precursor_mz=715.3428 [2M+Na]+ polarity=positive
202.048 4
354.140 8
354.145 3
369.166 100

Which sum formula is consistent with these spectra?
C16H22N6O3
Best-matching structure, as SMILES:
COc1c(C(=O)N2CCC(c3cc(O)nc(N(C)C)n3)C2)cnn1C
Instrument:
Bruker timsTOF Pro 2
Which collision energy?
20/40/60 eV combined
